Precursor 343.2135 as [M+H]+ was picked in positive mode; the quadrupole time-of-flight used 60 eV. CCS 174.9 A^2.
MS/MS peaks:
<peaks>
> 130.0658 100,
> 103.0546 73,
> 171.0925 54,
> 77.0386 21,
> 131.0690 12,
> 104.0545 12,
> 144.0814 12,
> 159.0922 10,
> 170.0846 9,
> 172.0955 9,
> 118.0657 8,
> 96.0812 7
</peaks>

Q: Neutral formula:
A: C19H26N4O2
Q: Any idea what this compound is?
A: 2-{3-hydroxy-1-[(2-methyl-1-phenyl-1H-imidazol-5-yl)methyl]piperidin-3-yl}-N-methylacetamide
Q: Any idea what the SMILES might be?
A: c1ccccc1-n1c(CN2CCCC(O)(CC(=O)NC)C2)cnc1C
